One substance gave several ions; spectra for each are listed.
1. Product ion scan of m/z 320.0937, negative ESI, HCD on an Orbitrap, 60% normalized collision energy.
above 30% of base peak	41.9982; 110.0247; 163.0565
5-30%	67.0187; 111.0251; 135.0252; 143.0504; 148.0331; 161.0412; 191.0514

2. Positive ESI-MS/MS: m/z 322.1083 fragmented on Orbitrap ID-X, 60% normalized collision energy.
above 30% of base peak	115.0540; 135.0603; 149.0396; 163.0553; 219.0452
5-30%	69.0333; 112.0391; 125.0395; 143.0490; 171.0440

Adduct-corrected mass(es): 321.1010 from 320.0937 as [M-H]-, 321.1010 from 322.1083 as [M+H]+.
So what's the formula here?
C16H16FNO5
Exercise: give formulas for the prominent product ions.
from the [M+H]+ precursor, 219.0452 C12H8FO3+; 163.0553 C10H8FO+; 143.0490 C10H7O+; 125.0395 C7H6FO+; 69.0333 C4H5O+
Suggested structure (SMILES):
CC(CC(=O)O)NC(=O)c1ccc(COc2ccc(F)cc2)o1
Best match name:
3-({5-[(4-fluorophenoxy)methyl]furan-2-yl}formamido)butanoic acid
